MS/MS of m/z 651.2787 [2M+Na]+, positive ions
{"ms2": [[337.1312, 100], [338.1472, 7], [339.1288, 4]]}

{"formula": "C15H20F2N2O3", "instrument": "Bruker timsTOF Pro 2", "collision_energy": "60 eV", "ccs": "265.9"}
